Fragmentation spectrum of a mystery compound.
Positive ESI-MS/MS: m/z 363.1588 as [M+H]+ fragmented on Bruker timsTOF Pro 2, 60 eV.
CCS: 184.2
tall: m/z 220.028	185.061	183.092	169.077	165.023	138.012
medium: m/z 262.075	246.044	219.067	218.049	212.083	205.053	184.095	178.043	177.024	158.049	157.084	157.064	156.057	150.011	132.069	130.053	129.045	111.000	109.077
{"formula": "C18H23ClN4O2", "smiles": "CC(C)c1c(NC(=O)NC2(C)CCOC2)cnn1-c1ccccc1Cl"}
